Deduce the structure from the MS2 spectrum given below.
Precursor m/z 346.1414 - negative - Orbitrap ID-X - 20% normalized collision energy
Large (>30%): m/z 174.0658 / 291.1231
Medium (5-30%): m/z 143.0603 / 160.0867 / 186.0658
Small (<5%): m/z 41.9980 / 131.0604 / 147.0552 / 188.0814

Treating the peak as [M-H]- leaves a neutral of 346.1414 + 1.0073 = 347.1487 Da.
30 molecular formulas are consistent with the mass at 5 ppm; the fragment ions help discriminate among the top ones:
C10H21N9O3S -0.4 ppm, 88%
C17H21N3O5 +1.6 ppm, 80%
C18H17N7O -2.3 ppm, 100%
Scoring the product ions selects C18H17N7O (mass error -2.3 ppm, RDBE 14).
Going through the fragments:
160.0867 C9H10N3-, loss of C9H6N4O
143.0603 C9H7N2-, loss of C9H9N5O
What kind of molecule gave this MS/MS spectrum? Benzenoids > Benzene and substituted derivatives > Phenylacetamides
Structure: O=C(NCCc1nc2ccccc2[nH]1)C(c1ccccc1)n1cnnn1 (C18H17N7O).
